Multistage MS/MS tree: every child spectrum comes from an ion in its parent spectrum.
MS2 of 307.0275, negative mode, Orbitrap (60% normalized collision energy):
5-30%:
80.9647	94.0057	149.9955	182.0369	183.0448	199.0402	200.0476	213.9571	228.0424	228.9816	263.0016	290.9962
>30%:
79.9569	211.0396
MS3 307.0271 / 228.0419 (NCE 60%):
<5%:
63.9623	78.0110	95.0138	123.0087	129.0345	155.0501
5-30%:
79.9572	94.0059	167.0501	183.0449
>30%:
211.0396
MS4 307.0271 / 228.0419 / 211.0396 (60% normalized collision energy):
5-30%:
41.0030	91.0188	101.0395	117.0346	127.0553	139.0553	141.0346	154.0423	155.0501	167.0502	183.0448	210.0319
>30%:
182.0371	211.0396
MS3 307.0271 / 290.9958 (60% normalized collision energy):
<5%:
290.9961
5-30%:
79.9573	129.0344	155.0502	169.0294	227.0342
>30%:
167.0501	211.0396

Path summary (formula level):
C14H11O6S-, minus CH4 gives C13H7O6S-
Q: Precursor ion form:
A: [M-H]-
Q: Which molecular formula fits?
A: C14H12O6S
Q: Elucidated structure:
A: COc1cc(O)c(C(=O)c2ccccc2)cc1S(=O)(=O)O
Q: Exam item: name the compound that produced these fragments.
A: Sulisobenzone
